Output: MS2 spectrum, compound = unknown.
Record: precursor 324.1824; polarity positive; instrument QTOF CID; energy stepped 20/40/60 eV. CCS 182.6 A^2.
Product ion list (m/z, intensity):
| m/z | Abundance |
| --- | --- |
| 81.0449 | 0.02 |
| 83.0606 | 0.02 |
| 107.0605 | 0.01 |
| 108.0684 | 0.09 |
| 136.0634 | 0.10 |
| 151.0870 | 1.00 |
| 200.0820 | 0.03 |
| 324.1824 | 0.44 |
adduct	[M+H]+
formula	C18H21N5O
groups	amide, benzene ring, pyrazole
smiles	Cc1cnn(-c2ccccc2)c1NC(=O)c1cc(C(C)C)n(C)n1
name	1-methyl-N-(4-methyl-1-phenyl-1H-pyrazol-5-yl)-5-(propan-2-yl)-1H-pyrazole-3-carboxamide
